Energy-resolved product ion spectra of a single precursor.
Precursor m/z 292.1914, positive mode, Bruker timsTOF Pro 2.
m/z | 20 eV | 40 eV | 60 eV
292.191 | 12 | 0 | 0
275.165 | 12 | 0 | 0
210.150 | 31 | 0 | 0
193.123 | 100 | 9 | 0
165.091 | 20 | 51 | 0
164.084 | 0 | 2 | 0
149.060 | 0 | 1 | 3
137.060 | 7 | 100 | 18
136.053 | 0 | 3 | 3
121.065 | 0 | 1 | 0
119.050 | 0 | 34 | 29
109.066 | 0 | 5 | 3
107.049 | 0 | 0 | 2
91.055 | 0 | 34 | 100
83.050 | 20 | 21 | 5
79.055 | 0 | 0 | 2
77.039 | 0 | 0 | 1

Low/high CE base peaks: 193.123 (C12H17O2+) / 91.055 (C7H7+).
{"adduct": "[M+H]+", "formula": "C17H25NO3", "smiles": "CCOc1ccc(CCNC(=O)C2CC2C)cc1OCC"}
